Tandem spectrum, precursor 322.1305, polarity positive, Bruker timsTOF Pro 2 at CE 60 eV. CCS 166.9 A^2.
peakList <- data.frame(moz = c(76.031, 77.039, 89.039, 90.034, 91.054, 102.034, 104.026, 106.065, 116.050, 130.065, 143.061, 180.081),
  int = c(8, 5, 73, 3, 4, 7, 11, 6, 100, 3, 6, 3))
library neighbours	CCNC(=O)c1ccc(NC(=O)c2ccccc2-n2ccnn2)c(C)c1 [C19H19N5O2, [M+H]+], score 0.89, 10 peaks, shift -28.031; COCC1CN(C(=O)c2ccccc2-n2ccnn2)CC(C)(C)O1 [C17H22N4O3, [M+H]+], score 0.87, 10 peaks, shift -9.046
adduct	[M+H]+
candidate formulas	C14H24FNO2S2 (-0.1 ppm), C17H15N5O2 (+2.0 ppm), C8H21ClFN5O5 (+5.3 ppm), C14H25ClNO3P (-8.8 ppm); 44 CHNOPSFCl formulas within 10 ppm
formula	C17H15N5O2
groups	amide; benzene ring
smiles	NC(=O)Cc1ccc(NC(=O)c2ccccc2-n2ccnn2)cc1
